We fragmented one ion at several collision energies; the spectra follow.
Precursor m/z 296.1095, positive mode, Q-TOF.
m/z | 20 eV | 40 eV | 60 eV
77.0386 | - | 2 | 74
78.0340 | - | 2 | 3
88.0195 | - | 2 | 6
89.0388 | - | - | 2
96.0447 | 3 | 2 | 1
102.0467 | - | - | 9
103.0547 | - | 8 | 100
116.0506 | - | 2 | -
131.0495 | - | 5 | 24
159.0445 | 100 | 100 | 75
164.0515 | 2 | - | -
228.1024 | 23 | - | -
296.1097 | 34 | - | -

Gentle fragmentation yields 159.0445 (C10H7O2+) as the main ion, while stronger fragmentation makes 103.0547 (C8H7+) the main ion.
Question: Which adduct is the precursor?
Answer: [M+H]+
Question: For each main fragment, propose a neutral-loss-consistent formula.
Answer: 228.1024 C14H14NO2+, 159.0445 C10H7O2+, 131.0495 C9H7O+, 103.0547 C8H7+, 77.0386 C6H5+
Question: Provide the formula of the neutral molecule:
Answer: C15H15F2NO3
Question: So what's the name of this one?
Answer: (3S)-3-(difluoromethoxy)-1-(2-methyl-1-benzofuran-3-carbonyl)pyrrolidine
Question: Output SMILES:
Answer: o1c(C)c(C(=O)N2CCC(OC(F)F)C2)c2ccccc12
